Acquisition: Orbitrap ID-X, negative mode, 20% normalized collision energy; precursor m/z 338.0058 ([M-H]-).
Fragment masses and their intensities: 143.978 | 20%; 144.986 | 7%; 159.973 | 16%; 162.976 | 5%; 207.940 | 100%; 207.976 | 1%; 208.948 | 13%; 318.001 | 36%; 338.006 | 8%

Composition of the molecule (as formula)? C12H12ClF2NO4S
Which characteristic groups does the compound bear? amide, sulfonamide, benzene ring, aryl fluoride, aryl chloride
Top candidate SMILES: O=C(NS(=O)(=O)c1c(Cl)ccc(F)c1F)C1CCCCO1
